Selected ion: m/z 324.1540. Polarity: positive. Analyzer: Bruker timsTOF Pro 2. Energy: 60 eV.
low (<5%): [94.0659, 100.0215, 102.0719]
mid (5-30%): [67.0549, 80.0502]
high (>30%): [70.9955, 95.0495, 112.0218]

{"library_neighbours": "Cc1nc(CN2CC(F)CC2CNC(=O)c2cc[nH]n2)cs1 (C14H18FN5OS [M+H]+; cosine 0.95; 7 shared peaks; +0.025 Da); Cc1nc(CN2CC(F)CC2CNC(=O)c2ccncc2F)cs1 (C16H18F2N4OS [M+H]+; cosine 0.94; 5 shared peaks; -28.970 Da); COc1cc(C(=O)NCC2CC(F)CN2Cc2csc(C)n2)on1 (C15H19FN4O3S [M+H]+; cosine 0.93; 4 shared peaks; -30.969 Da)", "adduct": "[M+H]+", "formula": "C16H22FN3OS", "precursor_ion": "C16H23FN3OS+", "smiles": "Cc1nc(CN2CC(F)CC2CNC(=O)C2=CCCC2)cs1", "name": "N-{[(2S,4S)-4-fluoro-1-[(2-methyl-1,3-thiazol-4-yl)methyl]pyrrolidin-2-yl]methyl}cyclopent-1-ene-1-carboxamide"}
